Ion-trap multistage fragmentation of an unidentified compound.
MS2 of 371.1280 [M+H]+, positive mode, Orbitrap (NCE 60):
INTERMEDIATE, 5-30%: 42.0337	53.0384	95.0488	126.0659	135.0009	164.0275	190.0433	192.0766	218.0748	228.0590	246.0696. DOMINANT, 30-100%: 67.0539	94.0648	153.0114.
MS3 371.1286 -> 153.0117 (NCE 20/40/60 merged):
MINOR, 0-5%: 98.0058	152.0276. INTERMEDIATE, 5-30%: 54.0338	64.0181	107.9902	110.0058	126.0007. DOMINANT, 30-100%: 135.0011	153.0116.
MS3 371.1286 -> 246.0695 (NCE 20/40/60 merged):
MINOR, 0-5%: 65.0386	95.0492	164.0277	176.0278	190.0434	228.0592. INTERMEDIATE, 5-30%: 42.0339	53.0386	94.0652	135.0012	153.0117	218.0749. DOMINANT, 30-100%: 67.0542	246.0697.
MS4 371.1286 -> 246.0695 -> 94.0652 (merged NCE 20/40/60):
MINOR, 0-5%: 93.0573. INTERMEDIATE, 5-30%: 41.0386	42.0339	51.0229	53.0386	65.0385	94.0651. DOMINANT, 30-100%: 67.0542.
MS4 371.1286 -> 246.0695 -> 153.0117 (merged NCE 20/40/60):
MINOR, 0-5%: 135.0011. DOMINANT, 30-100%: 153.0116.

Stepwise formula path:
C17H19N6O2S+ -(C5H7N3O)-> C12H12N3OS+ -(C6H4N2OS)-> C6H8N+
1. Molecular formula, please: C17H18N6O2S
2. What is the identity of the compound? N-(6-methoxypyrimidin-4-yl)-1-{thieno[2,3-d]pyrimidin-4-yl}piperidine-3-carboxamide
3. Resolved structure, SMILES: COc1cc(NC(=O)C2CCCN(c3ncnc4sccc34)C2)ncn1
